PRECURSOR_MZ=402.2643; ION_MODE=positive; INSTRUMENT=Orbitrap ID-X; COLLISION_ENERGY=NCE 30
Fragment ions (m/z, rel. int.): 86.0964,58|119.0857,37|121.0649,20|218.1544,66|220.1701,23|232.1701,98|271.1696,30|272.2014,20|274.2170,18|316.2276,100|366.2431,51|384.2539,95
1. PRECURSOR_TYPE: [M+H]+
2. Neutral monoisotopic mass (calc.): 401.2566
3. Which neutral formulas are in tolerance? C24H35NO4 (+1.0 ppm), C25H31N5 (-2.3 ppm), C19H36ClN5O2 (+3.2 ppm), C14H36FN7O3S (-3.5 ppm); 18 CHNOPSFCl formulas within 5 ppm
4. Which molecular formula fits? C24H35NO4
5. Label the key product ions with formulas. 384.2539 C24H34NO3+, 366.2431 C24H32NO2+, 316.2276 C20H30NO2+, 274.2170 C18H28NO+, 272.2014 C18H26NO+, 271.1696 C18H23O2+, 86.0964 C5H12N+
6. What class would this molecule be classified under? Organoheterocyclic compounds > Isoindoles and derivatives > Isoindolines
7. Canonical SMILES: CC1=CC2C=C(C)C(C)C3C(CC(C)C)NC(=O)C23OC(=O)C=CCC(O)CC1
